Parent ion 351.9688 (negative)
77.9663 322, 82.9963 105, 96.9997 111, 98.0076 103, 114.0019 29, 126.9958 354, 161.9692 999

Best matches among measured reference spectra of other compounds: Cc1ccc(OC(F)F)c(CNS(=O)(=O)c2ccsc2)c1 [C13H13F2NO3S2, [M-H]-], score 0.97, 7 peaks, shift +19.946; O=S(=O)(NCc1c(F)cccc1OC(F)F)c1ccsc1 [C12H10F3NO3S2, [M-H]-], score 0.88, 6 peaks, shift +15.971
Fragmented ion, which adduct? [M-H]-
Formulas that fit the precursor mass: C12H10ClF2NO3S2 (+0.6 ppm), C8F5N7O2S (+1.8 ppm), C10H9ClF5NOS2 (+7.5 ppm), C10H4ClN7O4S (+7.6 ppm), C11H3F4NO8 (-9.6 ppm); 108 CHNOPSFCl formulas within 10 ppm
Elemental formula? C12H10ClF2NO3S2
Structural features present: sulfonamide; benzene ring; thiophene; aryl chloride
What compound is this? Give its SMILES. Clc1ccc(OC(F)F)c(CNS(=O)(=O)c2ccsc2)c1
Known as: N-{[5-chloro-2-(difluoromethoxy)phenyl]methyl}thiophene-3-sulfonamide
Which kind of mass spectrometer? Bruker timsTOF Pro 2
Collision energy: 60 eV
Collision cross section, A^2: 166.1
